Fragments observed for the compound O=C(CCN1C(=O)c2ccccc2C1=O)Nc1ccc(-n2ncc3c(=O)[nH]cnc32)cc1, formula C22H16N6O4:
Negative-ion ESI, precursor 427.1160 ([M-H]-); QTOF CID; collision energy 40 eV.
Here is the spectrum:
strong (>30%): 146.025 252.053 280.085 357.100 427.119
medium (5-30%): 225.066 238.074
weak (<5%): 155.049 182.037 250.071 358.098
Collision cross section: 189.0
